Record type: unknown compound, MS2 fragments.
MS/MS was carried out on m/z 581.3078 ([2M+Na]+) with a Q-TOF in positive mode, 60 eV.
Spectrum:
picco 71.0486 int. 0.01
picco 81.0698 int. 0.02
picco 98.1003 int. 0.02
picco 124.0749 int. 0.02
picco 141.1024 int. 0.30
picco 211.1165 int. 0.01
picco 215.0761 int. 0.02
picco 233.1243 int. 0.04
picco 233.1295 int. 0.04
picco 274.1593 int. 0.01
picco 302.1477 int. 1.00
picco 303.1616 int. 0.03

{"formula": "C14H21N3O3", "smiles": "n1occc1C(=O)NCC1(NC(=O)CCC)CCCC1"}
